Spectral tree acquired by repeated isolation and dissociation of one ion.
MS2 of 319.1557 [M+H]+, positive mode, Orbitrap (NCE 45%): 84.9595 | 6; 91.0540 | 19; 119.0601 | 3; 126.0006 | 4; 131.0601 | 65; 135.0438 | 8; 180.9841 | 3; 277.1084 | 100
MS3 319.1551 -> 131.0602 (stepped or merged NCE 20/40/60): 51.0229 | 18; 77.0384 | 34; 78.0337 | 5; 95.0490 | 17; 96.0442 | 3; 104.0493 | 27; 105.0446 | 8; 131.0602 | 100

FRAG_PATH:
C19H19N4O+ -(C11H12N2O)-> C8H7N2+
Formula: C19H18N4O. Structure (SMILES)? N(Cc1ccc2c(c1)ncn2C(C)C)C(=O)c1ccc(C#N)cc1. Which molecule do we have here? 4-CYANO-N-{[1-(PROPAN-2-YL)-1H-1,3-BENZODIAZOL-5-YL]METHYL}BENZAMIDE.
